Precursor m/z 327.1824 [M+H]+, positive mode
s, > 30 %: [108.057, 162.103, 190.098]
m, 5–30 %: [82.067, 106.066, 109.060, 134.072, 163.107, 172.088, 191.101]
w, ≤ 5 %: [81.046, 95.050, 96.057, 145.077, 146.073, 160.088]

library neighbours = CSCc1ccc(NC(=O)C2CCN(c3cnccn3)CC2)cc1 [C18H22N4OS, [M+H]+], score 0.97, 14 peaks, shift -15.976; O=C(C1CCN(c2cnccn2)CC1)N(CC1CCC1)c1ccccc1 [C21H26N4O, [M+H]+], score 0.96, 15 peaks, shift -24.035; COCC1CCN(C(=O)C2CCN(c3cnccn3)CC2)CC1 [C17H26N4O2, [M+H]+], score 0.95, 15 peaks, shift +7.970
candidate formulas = C18H22N4O2 (+2.6 ppm), C15H26N4O2S (-7.7 ppm), C15H32ClO3P (-8.1 ppm); 33 CHNOPSFCl formulas within 10 ppm
formula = C18H22N4O2
smiles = COCc1ccc(NC(=O)C2CCN(c3cnccn3)CC2)cc1
instrument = Bruker timsTOF Pro 2
collision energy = 40 eV
ccs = 168.2
